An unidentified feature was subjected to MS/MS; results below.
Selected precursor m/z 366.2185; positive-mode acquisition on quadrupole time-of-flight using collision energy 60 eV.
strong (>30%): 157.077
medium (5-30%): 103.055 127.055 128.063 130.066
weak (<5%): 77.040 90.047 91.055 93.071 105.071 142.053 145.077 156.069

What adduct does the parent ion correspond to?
[M+H]+
Q: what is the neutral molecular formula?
C22H27N3O2
Compound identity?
2-(3-hydroxyadamantan-1-yl)-N-{[4-(1H-pyrazol-1-yl)phenyl]methyl}acetamide
Can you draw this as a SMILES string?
c1(-n2cccn2)ccc(CNC(=O)CC23CC4CC(CC(O)(C4)C2)C3)cc1
